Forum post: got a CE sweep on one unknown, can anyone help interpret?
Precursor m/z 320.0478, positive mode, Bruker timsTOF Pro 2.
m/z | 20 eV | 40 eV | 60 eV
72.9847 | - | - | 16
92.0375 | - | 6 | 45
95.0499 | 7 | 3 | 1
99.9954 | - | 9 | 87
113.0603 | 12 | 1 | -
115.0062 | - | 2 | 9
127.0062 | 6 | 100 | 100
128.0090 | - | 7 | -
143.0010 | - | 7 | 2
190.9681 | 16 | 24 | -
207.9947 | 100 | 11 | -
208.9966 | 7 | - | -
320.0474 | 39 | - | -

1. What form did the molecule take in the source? [M+H]+
2. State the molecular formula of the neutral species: C11H14ClN3O4S
3. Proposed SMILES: CC(NS(=O)(=O)c1cc(Cl)cnc1N)(C(=O)O)C1CC1
